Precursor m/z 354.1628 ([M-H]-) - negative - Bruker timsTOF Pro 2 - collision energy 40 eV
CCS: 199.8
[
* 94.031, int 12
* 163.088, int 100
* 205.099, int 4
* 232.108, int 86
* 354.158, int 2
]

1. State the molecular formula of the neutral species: C20H22FN3O2
2. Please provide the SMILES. O=C(NC1CC(c2ccccc2F)C1)c1ccc(N2CCOCC2)nc1
3. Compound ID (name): 6-(morpholin-4-yl)-N-[(1r,3r)-3-(2-fluorophenyl)cyclobutyl]pyridine-3-carboxamide
